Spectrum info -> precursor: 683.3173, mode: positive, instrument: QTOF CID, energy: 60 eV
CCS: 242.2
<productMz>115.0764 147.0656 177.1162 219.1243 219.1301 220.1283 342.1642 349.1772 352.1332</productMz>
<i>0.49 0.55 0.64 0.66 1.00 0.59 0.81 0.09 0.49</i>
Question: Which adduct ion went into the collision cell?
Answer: [2M+H]+
Question: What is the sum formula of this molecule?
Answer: C19H20FN3O2
Question: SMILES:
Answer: n1cc(C)cc(C(=O)N2CCCN(C(=O)c3cccc(F)c3)CC2)c1
Question: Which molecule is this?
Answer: 1-(3-fluorobenzoyl)-4-(5-methylpyridine-3-carbonyl)-1,4-diazepane
